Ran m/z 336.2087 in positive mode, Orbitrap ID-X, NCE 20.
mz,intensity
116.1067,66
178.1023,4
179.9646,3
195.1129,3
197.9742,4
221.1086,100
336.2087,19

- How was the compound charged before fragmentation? [M+H]+
- Assigned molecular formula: C18H26FN3O2
- Best-matching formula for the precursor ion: C18H27FN3O2+
- Major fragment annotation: 221.1086 C12H14FN2O+, 195.1129 C10H15N2O2+, 178.1023 C11H13FN+, 116.1067 C6H14NO+
- Structure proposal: c1cccc(N2CCCC(NC(=O)N3CCC(C(C)O)C3)C2)c1F
